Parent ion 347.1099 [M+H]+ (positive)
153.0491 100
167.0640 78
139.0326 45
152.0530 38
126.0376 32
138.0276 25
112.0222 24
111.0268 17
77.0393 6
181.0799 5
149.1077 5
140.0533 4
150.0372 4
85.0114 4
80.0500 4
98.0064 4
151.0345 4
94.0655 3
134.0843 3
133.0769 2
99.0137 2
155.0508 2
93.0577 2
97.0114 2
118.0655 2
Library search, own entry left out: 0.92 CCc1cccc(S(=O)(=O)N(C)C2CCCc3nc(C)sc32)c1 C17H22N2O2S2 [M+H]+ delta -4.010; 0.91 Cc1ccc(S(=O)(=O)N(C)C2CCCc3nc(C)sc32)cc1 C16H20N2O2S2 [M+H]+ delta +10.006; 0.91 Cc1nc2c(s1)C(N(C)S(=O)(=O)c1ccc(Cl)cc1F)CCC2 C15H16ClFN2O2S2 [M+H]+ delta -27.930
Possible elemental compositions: C14H22N2O4S2 (+1.5 ppm), C9H14F4N6O4 (+3.9 ppm), C18H18O7 (-7.6 ppm), C9H18Cl2F2N8 (+7.7 ppm), C12H21F2O7P (+9.6 ppm); 94 CHNOPSFCl formulas within 10 ppm
Formula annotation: C14H22N2O4S2
What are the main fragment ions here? 167.0640 C8H11N2S+; 153.0491 C7H9N2S+; 152.0530 C8H10NS+; 139.0326 C6H7N2S+; 126.0376 C6H8NS+
Deduced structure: Cc1nc2c(s1)C(N(C)S(=O)(=O)CC(C)C(=O)OC)CCC2
Instrument: Bruker timsTOF Pro 2
Collision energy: 60 eV
Collision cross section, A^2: 176.7
